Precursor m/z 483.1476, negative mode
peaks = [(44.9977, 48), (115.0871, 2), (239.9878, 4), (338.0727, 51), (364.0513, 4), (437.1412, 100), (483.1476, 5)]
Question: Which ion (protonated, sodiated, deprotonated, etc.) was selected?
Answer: [M+HCOO]-
Question: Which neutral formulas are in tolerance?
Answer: C12H29Cl2FN8O2S (-0.3 ppm), C20H27ClN4O3S (+0.4 ppm), C19H29Cl2FN2O4 (+1.3 ppm), C16H28FN4O5PS (-1.8 ppm), C17H34Cl2F2N2S2 (-3.3 ppm); 129 CHNOPSFCl formulas within 5 ppm
Question: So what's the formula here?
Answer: C20H27ClN4O3S
Question: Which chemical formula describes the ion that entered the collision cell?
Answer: C21H28ClN4O5S-
Question: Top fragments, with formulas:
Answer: 437.1412 C20H26ClN4O3S-, 364.0513 C16H15ClN3O3S-, 338.0727 C15H17ClN3O2S-
Question: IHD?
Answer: 9
Question: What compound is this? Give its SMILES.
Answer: CC1=C(c2ccc(Cl)cc2)S(=O)(=O)N=C1N1CCC(NC(=O)NC(C)(C)C)CC1
Question: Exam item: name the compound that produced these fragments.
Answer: 1-{1-[5-(4-CHLOROPHENYL)-4-METHYL-1,1-DIOXIDO-3-ISOTHIAZOLYL]-4-PIPERIDINYL}-3-(2-METHYL-2-PROPANYL)UREA
Question: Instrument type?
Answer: Orbitrap ID-X
Question: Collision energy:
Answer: NCE 20
